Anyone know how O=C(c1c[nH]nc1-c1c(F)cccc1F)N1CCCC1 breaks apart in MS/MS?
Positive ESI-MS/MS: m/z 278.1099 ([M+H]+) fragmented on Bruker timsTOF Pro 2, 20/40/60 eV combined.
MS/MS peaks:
98.061 3 C5H8NO+
125.020 4
132.025 4
151.036 13
152.032 17
180.027 17
207.038 93 C10H5F2N2O+
278.111 100 C14H14F2N3O+
